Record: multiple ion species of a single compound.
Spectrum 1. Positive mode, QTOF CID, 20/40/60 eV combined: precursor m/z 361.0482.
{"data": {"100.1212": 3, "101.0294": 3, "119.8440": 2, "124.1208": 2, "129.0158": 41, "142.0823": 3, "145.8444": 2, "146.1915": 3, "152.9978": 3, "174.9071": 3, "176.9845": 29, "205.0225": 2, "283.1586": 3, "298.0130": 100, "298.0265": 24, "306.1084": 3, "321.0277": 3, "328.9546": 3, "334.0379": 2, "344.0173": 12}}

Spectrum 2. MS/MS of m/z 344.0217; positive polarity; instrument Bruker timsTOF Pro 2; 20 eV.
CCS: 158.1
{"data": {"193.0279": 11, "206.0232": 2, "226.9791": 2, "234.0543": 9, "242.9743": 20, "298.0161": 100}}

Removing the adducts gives 343.0144 from 361.0482 as [M+NH4]+; 343.0144 from 344.0217 as [M+H]+.
From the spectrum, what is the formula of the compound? C11H9F4NO5S. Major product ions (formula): from the [M+NH4]+ precursor, 344.0173 C11H10F4NO5S+; 298.0130 C10H8F4NO3S+. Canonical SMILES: O=C(O)C1CCN1S(=O)(=O)c1c(F)cccc1OC(F)(F)F. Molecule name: (2S)-1-[2-fluoro-6-(trifluoromethoxy)benzenesulfonyl]azetidine-2-carboxylic acid.
